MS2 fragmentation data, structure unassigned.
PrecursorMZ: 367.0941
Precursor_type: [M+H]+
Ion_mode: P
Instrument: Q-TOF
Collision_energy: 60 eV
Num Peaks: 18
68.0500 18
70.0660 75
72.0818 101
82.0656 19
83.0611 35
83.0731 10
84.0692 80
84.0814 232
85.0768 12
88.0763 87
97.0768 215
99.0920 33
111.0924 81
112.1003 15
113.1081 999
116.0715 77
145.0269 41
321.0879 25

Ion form [M+H]+; neutral M computed as 367.0941 - 1.0073 = 366.0868.
Formula: C14H17F3N2O4S, +1.9 ppm, RDBE 6 (one of 154 candidates at 10 ppm).
Here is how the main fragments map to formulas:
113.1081 C6H13N2+, loss of C8H5F3O4S
97.0768 C5H9N2+, loss of C9H9F3O4S
88.0763 C4H10NO+, loss of C10H8F3NO3S
84.0814 C5H10N+, loss of C9H8F3NO4S
72.0818 C4H10N+, loss of C10H8F3NO4S
Give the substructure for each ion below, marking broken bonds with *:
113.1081 *C(C)N1CCN(*)CC1
Best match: CC(C(=O)O)N1CCN(S(=O)(=O)c2ccc(C(F)(F)F)cc2)CC1 [C14H17F3N2O4S]
